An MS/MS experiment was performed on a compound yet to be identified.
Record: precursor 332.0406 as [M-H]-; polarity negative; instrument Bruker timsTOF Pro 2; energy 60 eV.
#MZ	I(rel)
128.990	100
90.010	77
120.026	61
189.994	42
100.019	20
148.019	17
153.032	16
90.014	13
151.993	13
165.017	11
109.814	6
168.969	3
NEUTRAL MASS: 333.0480
PRECURSOR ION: C16H9ClF2N3O-
FRAGMENTS: 128.990 C6H3ClF-, 120.026 C7H3FN-, 90.010 C4N3-
FORMULA: C16H10ClF2N3O
RDBE: 12
GROUPS: amide, benzene ring, pyrazole, aryl fluoride, aryl chloride
SMILES: O=C(Nc1cnn(-c2ccccc2F)c1)c1cc(Cl)ccc1F
NAME: 5-chloro-2-fluoro-N-[1-(2-fluorophenyl)-1H-pyrazol-4-yl]benzamide
